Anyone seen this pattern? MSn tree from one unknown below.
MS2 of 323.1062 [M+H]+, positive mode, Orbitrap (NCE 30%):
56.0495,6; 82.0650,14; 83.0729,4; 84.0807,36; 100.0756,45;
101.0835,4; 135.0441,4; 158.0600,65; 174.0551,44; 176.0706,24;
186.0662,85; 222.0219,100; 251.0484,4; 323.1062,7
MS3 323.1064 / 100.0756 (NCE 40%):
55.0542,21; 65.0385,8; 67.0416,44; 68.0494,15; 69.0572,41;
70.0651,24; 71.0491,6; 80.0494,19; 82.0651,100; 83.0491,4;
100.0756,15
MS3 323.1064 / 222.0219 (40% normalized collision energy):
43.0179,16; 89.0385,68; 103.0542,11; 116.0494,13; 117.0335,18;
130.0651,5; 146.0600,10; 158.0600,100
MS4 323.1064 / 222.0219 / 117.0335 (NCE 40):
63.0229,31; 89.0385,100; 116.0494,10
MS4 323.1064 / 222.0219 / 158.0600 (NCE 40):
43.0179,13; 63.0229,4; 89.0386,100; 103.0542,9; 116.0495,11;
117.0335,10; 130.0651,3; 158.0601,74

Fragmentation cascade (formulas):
C15H19N2O4S+, minus C10H9NO3S gives C5H10NO+
C15H19N2O4S+, minus C5H11NO gives C10H8NO3S+, minus O2S gives C10H8NO+
Formula	C15H18N2O4S
Smiles	Cc1nc(-c2ccc(S(=O)(=O)N3CCC(CO)C3)cc2)co1
